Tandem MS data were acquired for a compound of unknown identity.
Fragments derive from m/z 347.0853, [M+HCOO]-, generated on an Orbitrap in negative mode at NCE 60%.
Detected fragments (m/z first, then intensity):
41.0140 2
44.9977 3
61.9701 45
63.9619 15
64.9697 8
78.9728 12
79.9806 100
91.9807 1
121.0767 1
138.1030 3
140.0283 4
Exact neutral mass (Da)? 302.0871
Parent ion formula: C12H19N4O4S2-
Annotate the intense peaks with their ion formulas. 79.9806 H2NO2S-, 78.9728 HNO2S-, 64.9697 HO2S-, 63.9619 O2S-, 61.9701 NOS-
Assignment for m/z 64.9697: HO2S-
If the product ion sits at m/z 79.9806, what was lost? C12H17N3O2S
Provide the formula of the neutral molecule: C11H18N4O2S2
How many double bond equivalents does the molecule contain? 5
Functional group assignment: aniline nitrogen; sulfonamide; piperidine
Structure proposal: O=S(N)(=O)CC1CCCN(c2nc(C3CC3)ns2)C1
